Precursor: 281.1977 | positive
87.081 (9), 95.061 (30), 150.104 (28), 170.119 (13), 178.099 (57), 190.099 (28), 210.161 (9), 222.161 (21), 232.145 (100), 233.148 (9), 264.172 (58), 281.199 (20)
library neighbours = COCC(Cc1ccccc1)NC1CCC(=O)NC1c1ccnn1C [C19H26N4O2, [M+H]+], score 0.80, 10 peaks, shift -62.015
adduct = [M+H]+
formula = C14H24N4O2
fragments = 264.172 C14H22N3O2+, 232.145 C13H18N3O+, 190.099 C10H12N3O+, 178.099 C9H12N3O+, 95.061 C5H7N2+
smiles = CCC(COC)NC1CCC(=O)NC1c1ccnn1C
instrument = Bruker timsTOF Pro 2
collision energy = 20/40/60 eV combined
ccs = 166.6
